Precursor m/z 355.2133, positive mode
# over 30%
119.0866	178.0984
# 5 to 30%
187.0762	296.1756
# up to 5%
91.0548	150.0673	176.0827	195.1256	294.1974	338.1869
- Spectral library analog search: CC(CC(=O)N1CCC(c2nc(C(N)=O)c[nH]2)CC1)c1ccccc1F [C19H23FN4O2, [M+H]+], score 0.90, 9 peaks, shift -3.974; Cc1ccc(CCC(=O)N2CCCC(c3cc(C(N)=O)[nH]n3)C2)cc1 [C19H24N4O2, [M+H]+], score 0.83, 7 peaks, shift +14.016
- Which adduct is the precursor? [M+H]+
- Uncharged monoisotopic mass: 354.2056
- what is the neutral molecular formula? C20H26N4O2
- Assign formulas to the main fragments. 296.1756 C18H22N3O+; 178.0984 C9H12N3O+; 119.0866 C9H11+
- What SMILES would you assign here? c1(C2CCN(C(=O)CC(C)c3ccccc3C)CC2)nc(C(N)=O)c[nH]1
- Putative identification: 2-{1-[3-(2-methylphenyl)butanoyl]piperidin-4-yl}-1H-imidazole-4-carboxamide
- Instrument: Bruker timsTOF Pro 2
- Energy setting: 40 eV
- Collision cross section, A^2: 181.4
